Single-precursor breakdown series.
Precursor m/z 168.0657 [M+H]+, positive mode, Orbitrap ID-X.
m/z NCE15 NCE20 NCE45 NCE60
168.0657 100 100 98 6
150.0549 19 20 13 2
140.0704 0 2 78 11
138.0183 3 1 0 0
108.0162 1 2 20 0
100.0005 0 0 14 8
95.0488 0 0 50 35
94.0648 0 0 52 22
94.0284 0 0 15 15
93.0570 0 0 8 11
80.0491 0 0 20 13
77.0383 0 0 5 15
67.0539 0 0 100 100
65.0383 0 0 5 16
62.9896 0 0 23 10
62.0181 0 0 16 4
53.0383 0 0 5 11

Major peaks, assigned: 150.0549 C8H8NO2+, 140.0704 C7H10NO2+, 94.0648 C6H8N+, 94.0284 C5H4NO+, 93.0570 C6H7N+, 80.0491 C5H6N+
Which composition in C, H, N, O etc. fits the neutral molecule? C8H9NO3
Assigned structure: CCc1c[nH]c(=O)c(C(=O)O)c1
